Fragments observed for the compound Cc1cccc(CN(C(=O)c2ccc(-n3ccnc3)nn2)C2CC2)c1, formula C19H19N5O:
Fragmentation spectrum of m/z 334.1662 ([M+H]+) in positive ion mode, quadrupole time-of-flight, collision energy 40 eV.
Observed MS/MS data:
105.0705:999 79.0294:509 69.0450:395 160.1126:341 68.0373:211 160.0747:192 213.0773:157 334.1661:154 185.0828:146 212.0939:133 106.0533:133 214.0723:120 146.0598:118 147.0673:112 174.0900:102 187.0981:94 173.0805:71 201.0779:66 133.0636:64
Ion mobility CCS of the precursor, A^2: 191.4
